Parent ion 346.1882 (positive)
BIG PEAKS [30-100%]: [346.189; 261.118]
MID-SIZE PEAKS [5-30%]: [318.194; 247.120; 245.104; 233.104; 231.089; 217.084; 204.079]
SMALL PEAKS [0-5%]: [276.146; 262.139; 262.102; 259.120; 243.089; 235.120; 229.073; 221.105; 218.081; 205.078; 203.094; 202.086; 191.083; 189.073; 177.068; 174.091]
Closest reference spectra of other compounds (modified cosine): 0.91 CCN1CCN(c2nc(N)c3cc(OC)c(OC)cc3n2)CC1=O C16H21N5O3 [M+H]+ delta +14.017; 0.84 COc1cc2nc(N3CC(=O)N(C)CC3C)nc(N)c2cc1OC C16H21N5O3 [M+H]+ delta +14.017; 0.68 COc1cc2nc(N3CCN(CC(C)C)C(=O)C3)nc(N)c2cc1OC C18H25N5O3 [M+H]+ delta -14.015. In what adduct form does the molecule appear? [M+H]+. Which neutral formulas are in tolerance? C12H26F3N5OS (-0.3 ppm), C17H23N5O3 (+2.4 ppm), C15H20FN9 (-4.8 ppm), C14H27N5O3S (-7.4 ppm); 36 CHNOPSFCl formulas within 10 ppm. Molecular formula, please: C17H23N5O3. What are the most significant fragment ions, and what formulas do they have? 318.194 C16H24N5O2+; 247.120 C12H15N4O2+; 245.104 C12H13N4O2+; 233.104 C11H13N4O2+; 231.089 C11H11N4O2+. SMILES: COc1cc2nc(N3CCN(C(C)C)C(=O)C3)nc(N)c2cc1OC. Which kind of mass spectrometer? Bruker timsTOF Pro 2. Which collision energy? 20/40/60 eV combined. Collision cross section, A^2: 189.8.
